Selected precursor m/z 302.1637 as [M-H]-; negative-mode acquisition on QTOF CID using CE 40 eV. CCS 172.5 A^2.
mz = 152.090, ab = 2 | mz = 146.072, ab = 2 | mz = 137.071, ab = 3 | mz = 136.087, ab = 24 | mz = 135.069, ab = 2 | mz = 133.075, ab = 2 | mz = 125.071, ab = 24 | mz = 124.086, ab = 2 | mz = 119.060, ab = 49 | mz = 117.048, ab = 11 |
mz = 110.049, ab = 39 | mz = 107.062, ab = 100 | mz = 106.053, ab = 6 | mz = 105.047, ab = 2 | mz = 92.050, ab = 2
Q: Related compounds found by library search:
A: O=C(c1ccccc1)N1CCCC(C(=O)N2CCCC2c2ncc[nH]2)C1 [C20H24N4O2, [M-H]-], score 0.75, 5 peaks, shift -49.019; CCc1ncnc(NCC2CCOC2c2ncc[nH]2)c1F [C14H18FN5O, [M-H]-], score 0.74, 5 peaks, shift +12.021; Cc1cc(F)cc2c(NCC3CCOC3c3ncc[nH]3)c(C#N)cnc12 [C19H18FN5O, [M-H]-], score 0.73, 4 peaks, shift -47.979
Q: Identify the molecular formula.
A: C15H21N5O2
Q: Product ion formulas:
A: 136.087 C7H10N3-, 117.048 C7H5N2-, 107.062 C6H7N2-, 106.053 C6H6N2-
Q: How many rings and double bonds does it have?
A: 8
Q: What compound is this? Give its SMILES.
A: c1cnc(C2CCCN2C(=O)COc2c(C)nn(C)c2C)[nH]1
